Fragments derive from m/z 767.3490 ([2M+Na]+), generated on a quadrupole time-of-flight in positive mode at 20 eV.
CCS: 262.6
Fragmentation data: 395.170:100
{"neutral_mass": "372.1798", "formula": "C19H24N4O4"}
